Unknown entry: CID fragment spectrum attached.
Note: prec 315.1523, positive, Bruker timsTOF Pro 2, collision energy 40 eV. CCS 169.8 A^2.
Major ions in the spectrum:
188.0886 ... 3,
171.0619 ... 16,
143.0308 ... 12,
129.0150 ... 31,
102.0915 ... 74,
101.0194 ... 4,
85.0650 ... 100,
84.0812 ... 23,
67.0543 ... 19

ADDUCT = [M+H]+
FORMULA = C15H20F2N2O3
SMILES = CC(COc1ccc(F)cc1F)NC(=O)NCC1CCCO1
